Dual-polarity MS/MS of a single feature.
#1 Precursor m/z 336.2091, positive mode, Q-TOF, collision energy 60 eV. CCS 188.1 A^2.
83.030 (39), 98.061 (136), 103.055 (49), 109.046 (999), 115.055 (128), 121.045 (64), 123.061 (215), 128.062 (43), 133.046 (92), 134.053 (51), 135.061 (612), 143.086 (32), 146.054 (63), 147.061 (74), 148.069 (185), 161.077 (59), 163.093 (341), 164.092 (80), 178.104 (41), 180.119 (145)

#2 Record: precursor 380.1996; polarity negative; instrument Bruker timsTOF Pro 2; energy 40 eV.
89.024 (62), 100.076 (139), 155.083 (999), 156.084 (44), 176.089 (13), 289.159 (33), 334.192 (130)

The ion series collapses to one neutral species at 335.2018 from 336.2091 as [M+H]+, 335.2014 from 380.1996 as [M+HCOO]-.
Formula: C18H26FN3O2
Fragments: from the [M+HCOO]- precursor, 334.192 C18H25FN3O2-; 155.083 C7H11N2O2-; 100.076 C5H10NO-
Smiles: CNC(=O)C(C)(C)CNC(=O)N1CCC(c2cccc(F)c2)CC1
